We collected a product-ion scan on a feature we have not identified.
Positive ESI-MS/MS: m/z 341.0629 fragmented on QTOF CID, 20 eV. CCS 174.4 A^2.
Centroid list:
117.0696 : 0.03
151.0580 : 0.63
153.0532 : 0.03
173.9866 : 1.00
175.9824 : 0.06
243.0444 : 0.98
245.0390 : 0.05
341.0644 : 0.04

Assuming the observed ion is [M+H]+, M is 341.0629 - 1.0073 = 340.0556 Da.
120 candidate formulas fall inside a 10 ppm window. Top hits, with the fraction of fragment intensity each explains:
C12H10F2N6O2S +0.7 ppm, 100%
C8H15F3N2O7S +1.2 ppm, 100%
C14H16N2O4S2 +1.4 ppm, 100%
Both C14H16N2O4S2 and C12H10F2N6O2S account for the product ions equally. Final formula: C14H16N2O4S2 (+1.4 ppm, RDBE 8).
Which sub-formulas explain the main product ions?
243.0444 C9H11N2O4S+, loss of C5H6S
173.9866 C5H4NO4S+, loss of C9H13NS
151.0580 C9H11S+, loss of C5H6N2O4S
Assign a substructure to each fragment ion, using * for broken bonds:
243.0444 *C1CCCN1C(=O)c1coc(S(N)(=O)=O)c1
173.9866 *C(=O)c1coc(S(N)(=O)=O)c1
151.0580 *CCCC(*)c1ccc(C)s1
Our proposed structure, Cc1ccc(C2CCCN2C(=O)c2coc(S(N)(=O)=O)c2)s1, matches the formula C14H16N2O4S2.
